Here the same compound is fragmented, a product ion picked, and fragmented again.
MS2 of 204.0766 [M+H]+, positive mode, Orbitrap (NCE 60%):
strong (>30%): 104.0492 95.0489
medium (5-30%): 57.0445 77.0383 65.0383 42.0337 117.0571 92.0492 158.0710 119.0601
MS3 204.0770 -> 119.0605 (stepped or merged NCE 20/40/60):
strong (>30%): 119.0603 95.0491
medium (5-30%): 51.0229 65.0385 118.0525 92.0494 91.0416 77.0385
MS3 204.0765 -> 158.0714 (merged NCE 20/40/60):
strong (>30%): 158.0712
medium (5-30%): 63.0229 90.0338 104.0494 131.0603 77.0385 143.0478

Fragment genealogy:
C10H10N3O2+ -(CH2O2)-> C9H8N3+
formula	C10H9N3O2
smiles	Cn1cnc(-c2ccc(C(=O)O)cc2)n1
